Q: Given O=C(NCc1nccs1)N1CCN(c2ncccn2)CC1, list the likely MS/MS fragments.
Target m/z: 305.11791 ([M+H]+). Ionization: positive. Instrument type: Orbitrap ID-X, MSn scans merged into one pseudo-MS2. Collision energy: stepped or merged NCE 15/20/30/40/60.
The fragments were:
54.03378 [0.20] (C3H4N+); 80.04937 [0.16] (C5H6N+); 95.06027 [0.15] (C5H7N2+); 97.03955 [0.14] (C4H5N2O+); 98.00572 [0.67] (C4H4NS+); 122.07113 [1.00] (C6H8N3+); 141.01161 [0.44] (C5H5N2OS+); 165.11349 [0.74] (C8H13N4+)
